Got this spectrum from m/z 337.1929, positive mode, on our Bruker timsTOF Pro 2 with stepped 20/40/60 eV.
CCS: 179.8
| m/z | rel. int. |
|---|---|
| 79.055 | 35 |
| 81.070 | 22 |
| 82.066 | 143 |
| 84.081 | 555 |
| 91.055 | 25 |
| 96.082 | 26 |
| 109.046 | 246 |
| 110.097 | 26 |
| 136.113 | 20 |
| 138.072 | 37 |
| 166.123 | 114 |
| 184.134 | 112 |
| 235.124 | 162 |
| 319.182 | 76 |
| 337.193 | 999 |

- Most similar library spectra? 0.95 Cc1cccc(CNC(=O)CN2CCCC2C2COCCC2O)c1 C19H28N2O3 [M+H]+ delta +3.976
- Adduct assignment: [M+H]+
- Monoisotopic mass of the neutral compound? 336.1849
- Determine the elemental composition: C18H25FN2O3
- Major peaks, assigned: 235.124 C13H16FN2O+; 109.046 C7H6F+; 84.081 C5H10N+
- Report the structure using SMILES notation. O=C(CN1CCCC1C1COCCC1O)NCc1ccccc1F
